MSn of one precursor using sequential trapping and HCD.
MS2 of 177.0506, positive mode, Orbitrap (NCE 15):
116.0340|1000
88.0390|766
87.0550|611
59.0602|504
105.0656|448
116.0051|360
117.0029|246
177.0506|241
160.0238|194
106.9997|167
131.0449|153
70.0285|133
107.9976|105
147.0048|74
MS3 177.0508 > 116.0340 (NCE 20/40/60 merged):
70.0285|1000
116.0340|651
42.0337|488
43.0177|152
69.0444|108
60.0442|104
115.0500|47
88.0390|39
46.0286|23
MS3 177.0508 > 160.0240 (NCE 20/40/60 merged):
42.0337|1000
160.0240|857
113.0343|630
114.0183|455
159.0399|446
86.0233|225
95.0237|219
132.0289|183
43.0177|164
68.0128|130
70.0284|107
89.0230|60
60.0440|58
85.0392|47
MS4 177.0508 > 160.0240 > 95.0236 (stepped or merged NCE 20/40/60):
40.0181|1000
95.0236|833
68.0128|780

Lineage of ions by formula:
C5H9N2O5+ -(CH3NO2)-> C4H6NO3+
C5H9N2O5+ -(H3N)-> C5H6NO5+
adduct	[M+H]+
formula	C5H8N2O5
name	Dencichin
smiles	NC(CNC(=O)C(=O)O)C(=O)O
reported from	Lathyrus sativus, Lathyrus latifolius
